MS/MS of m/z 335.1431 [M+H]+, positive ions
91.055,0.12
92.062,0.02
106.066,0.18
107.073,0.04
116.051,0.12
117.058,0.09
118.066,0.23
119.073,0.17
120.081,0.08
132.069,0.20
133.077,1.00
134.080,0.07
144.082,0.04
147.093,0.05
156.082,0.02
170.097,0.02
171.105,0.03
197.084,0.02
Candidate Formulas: C9H24ClFN6O2S (+1.3 ppm), C17H22N2O3S (+2.1 ppm), C20H18F4 (+4.1 ppm), C13H24ClN4O2P (+9.8 ppm); 63 CHNOPSFCl formulas within 10 ppm
Formula: C17H22N2O3S
Fragments: 133.077 C8H9N2+, 132.069 C8H8N2+, 118.066 C8H8N+
Diagnostic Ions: 91.055 = benzyl/tropylium
Smiles: CCCN1Cc2cccc(NS(=O)(=O)c3cc(C)oc3C)c2C1
Name: 2,5-dimethyl-N-(2-propyl-2,3-dihydro-1H-isoindol-4-yl)furan-3-sulfonamide
Instrument: Bruker timsTOF Pro 2
Collision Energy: 60 eV
Ccs: 180.4
